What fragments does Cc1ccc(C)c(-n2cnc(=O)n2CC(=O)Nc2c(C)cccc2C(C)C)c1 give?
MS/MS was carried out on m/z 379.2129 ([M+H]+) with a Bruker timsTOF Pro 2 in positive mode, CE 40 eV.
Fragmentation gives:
strong (>30%): 132.0811 148.0759 157.0884 159.0918 172.1124 174.0790 190.0978 202.0978
medium (5-30%): 120.0811 130.0653 147.0916 162.1283
CCS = 201.4
